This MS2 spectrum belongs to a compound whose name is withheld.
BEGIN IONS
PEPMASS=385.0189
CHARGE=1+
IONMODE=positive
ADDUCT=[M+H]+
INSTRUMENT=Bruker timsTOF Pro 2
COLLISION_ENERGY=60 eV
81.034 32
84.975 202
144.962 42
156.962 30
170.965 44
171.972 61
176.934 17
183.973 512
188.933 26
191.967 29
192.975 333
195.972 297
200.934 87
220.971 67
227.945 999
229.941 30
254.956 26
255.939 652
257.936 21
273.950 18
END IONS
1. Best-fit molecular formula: C16H14Cl2N2O3S
2. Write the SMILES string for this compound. COC(=O)C1CC(NC(=O)c2csc(-c3c(Cl)cccc3Cl)n2)C1
